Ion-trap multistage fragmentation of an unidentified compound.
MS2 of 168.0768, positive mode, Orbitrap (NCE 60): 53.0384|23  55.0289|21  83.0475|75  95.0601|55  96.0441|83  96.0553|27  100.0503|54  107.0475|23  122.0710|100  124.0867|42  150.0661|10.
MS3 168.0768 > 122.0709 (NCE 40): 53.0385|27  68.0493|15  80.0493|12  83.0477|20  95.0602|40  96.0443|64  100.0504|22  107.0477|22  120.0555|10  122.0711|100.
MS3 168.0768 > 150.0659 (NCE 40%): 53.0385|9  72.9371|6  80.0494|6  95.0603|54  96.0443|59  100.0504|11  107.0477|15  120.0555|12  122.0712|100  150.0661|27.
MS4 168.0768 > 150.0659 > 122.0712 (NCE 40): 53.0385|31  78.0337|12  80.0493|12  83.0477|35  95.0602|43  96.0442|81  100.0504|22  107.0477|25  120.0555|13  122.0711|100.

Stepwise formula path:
C7H10N3O2+ -(CH2O2)-> C6H8N3+
C7H10N3O2+ -(H2O)-> C7H8N3O+ -(CO)-> C6H8N3+
{"adduct": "[M+H]+", "formula": "C7H9N3O2", "smiles": "O=C(O)C1CCc2nncn2C1"}
